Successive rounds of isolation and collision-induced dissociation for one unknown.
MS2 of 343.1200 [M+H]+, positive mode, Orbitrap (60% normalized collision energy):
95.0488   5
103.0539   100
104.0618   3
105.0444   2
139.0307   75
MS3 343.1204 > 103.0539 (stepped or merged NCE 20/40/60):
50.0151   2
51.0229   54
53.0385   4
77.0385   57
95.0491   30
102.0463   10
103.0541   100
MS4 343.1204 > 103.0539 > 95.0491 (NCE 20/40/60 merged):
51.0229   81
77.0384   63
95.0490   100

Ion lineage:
C19H20ClN2O2+ -(C11H13ClN2O2)-> C8H7+
Q: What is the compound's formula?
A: C19H19ClN2O2
Q: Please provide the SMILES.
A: Cc1ccc(N2C(=O)CC(NCCc3ccc(Cl)cc3)C2=O)cc1
